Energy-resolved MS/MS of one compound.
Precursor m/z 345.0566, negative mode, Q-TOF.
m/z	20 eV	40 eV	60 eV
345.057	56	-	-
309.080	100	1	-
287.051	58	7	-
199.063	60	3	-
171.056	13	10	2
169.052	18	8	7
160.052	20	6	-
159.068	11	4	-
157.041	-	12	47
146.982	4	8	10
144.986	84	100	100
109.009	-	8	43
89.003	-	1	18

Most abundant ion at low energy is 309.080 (C16H10FN4O2-); at high energy it is 144.986 (C6H3ClFO-).
- How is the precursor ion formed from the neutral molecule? [M-H]-
- Which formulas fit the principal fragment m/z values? 309.080 C16H10FN4O2-; 199.063 C10H7N4O-; 169.052 C9H5N4-; 144.986 C6H3ClFO-; 109.009 C6H2FO-; 89.003 C6HO-
- Deduce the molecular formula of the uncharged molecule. C16H12ClFN4O2
- Proposed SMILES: O=C(COc1ccc(F)cc1Cl)Nc1ccc(-c2nnc[nH]2)cc1
